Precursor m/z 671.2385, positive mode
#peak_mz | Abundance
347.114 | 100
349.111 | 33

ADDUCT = [2M+Na]+
FORMULA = C16H21ClN2O3
INSTRUMENT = Bruker timsTOF Pro 2
COLLISION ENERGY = 20 eV
CCS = 241.9
